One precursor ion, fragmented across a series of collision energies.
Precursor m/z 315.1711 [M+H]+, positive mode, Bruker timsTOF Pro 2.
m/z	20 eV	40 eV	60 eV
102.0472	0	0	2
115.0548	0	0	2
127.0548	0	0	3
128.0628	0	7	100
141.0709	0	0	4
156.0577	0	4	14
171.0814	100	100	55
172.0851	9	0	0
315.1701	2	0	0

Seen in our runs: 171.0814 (C12H11O+) tops the low-energy scan, 128.0628 (C10H8+) tops the high-energy scan.
FORMULA: C18H22N2O3
SMILES: COc1ccc2cc(CN3CC(OC)CC3C(N)=O)ccc2c1
NAME: (2S,4S)-4-methoxy-1-[(6-methoxynaphthalen-2-yl)methyl]pyrrolidine-2-carboxamide
